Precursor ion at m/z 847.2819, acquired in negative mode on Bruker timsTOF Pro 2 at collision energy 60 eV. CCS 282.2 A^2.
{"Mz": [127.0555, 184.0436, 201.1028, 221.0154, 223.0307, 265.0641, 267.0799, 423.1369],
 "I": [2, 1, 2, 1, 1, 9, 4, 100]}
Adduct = [2M-H]-
Formula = C23H24N2O4S
Fragments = 267.0799 C12H15N2O3S-
Smiles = c1cc(C(=O)N2CC(OCc3cccc4ccccc34)C2)cc(S(=O)(=O)NCC)c1
